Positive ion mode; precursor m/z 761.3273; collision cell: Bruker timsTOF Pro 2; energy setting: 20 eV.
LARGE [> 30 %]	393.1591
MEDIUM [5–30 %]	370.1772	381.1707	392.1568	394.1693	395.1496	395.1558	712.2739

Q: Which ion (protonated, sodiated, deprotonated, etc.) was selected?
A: [2M+Na]+
Q: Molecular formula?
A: C20H23N3O4
Q: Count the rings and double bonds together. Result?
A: 11
Q: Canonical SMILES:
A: COc1c(C(=O)N2CC3(CCCCC3)C2c2ccccc2)[nH]c(=O)[nH]c1=O
